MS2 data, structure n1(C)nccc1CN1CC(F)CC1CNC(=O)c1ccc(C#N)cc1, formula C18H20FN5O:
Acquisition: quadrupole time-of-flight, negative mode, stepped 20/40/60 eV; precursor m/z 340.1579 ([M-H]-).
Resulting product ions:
	102.035,13 C7H4N-
	158.049,15
	320.153,100 C18H18N5O-
	340.159,20 C18H19FN5O-
